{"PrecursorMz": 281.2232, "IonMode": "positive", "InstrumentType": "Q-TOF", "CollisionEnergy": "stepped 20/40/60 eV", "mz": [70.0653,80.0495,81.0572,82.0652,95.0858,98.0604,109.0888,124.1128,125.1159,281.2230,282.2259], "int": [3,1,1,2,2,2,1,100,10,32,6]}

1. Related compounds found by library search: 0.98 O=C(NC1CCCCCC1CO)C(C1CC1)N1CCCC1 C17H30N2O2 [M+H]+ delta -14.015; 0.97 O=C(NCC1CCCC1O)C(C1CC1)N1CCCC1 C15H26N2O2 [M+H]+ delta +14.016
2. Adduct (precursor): [M+H]+
3. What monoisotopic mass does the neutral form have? 280.2151
4. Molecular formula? C16H28N2O2
5. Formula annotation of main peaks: 124.1128 C8H14N+
6. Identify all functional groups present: amide, alcohol, tertiary amine, pyrrolidine
7. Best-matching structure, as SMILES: O=C(NC1CCCC(CO)C1)C(C1CC1)N1CCCC1
